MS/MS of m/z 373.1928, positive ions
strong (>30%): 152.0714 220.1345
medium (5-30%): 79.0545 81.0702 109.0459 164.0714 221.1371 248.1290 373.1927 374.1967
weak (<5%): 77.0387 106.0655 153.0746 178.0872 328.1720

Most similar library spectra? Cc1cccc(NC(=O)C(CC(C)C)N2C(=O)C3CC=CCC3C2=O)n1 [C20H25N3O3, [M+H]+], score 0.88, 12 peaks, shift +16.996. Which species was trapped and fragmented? [M+H]+. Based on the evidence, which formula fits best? C21H25FN2O3. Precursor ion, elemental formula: C21H26FN2O3+. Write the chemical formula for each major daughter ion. 109.0459 C7H6F+, 81.0702 C6H9+, 79.0545 C6H7+. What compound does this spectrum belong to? 2-(1,3-dioxo-2,3,3a,4,7,7a-hexahydro-1H-isoindol-2-yl)-N-[(2-fluorophenyl)methyl]-4-methylpentanamide. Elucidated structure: CC(C)CC(C(=O)NCc1ccccc1F)N1C(=O)C2CC=CCC2C1=O. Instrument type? Bruker timsTOF Pro 2. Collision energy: stepped 20/40/60 eV. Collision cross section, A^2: 187.7.
